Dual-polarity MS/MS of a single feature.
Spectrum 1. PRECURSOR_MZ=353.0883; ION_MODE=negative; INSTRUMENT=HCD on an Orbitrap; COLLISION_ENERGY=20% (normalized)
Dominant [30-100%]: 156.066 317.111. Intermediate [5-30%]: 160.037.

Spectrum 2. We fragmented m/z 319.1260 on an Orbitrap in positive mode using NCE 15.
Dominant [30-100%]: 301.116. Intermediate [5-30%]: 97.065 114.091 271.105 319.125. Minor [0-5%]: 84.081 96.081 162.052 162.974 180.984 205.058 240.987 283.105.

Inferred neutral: 318.1189 from 353.0883 as [M+Cl]-, 318.1187 from 319.1260 as [M+H]+
Formula	C14H17F3N2O3
Fragments	from the [M+H]+ precursor, 301.116 C14H16F3N2O2+; 271.105 C13H14F3N2O+; 114.091 C6H12NO+; 97.065 C6H9O+; 84.081 C5H10N+
Smiles	O=C(NCC1(O)CCOCC1)Nc1ccccc1C(F)(F)F
